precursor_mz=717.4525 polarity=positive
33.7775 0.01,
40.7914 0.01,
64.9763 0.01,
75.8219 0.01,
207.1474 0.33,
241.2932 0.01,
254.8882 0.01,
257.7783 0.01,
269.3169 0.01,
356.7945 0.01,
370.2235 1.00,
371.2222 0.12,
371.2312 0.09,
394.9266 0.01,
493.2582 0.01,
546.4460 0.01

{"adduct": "[2M+Na]+", "neutral_mass": "347.2321", "formula": "C18H29N5O2", "smiles": "O=C(Nc1cnn(CC2CC2)c1)N1CCCC(CN2CCOCC2)C1", "name": "(3S)-N-[1-(cyclopropylmethyl)-1H-pyrazol-4-yl]-3-[(morpholin-4-yl)methyl]piperidine-1-carboxamide", "instrument": "Bruker timsTOF Pro 2", "collision_energy": "40 eV", "ccs": "271.6"}
